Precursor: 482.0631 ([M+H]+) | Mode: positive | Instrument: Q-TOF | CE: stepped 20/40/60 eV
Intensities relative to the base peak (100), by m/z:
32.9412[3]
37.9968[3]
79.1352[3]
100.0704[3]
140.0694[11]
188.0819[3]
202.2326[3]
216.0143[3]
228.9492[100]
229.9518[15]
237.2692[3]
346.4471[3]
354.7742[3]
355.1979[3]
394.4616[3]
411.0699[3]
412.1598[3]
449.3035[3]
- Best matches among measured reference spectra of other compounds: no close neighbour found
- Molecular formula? C21H24BrNO5S
- Assigned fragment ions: 228.9492 C8H6BrO3+
- Key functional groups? amide, sulfone, methoxy, benzene ring, aryl bromide
- Write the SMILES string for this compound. CCOc1c(Br)cc(C(=O)N(Cc2ccccc2)C2CCS(=O)(=O)C2)cc1OC
